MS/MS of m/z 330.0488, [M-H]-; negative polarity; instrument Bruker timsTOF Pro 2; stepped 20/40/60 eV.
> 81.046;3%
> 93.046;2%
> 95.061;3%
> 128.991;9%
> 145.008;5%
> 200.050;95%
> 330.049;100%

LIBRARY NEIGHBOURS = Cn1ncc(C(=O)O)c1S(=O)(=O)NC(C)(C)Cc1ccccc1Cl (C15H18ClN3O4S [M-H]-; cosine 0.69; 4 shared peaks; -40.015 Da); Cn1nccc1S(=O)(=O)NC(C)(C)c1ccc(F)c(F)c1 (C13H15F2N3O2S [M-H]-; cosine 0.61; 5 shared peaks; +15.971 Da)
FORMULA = C13H15ClFN3O2S
FRAGMENTS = 200.050 C7H10N3O2S-, 145.008 C4H5N2O2S-, 128.991 C6H3ClF-, 81.046 C4H5N2-
SMILES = Cn1nccc1S(=O)(=O)NC(C)(C)c1cccc(Cl)c1F
